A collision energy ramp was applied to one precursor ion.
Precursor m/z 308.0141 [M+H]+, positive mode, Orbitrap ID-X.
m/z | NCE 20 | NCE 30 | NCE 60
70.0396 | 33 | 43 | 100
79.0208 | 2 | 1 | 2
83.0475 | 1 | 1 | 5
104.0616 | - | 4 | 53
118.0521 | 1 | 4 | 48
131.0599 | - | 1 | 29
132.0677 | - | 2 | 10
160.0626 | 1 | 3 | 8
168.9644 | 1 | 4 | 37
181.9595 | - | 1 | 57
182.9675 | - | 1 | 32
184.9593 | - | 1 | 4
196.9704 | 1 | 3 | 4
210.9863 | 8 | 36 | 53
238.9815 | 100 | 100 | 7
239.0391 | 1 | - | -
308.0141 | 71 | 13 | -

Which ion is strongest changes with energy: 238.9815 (C9H8BrN2O+) at the low end, 70.0396 (C2H4N3+) at the high end.
1. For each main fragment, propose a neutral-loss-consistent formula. 238.9815 C9H8BrN2O+, 210.9863 C8H8BrN2+, 182.9675 C7H6BrN+, 181.9595 C7H5BrN+, 131.0599 C8H7N2+, 118.0521 C7H6N2+, 70.0396 C2H4N3+
2. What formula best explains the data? C11H10BrN5O
3. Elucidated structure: O=C(Cn1cncn1)NN=Cc1cccc(Br)c1
